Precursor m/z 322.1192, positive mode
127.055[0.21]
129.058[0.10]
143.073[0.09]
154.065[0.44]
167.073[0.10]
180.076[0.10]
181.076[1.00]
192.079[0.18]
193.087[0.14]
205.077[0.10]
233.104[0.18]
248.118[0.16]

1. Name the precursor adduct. [M+H]+
2. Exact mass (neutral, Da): 321.1113
3. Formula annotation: C18H15N3O3
4. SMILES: Cc1nc(C=Cc2ccc3cnccc3c2)[nH]c(=O)c1CC(=O)O
5. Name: 2-{2-[2-(isoquinolin-6-yl)ethenyl]-4-methyl-6-oxo-1,6-dihydropyrimidin-5-yl}acetic acid
6. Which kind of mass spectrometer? Bruker timsTOF Pro 2
7. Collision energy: 60 eV
8. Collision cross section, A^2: 188.3
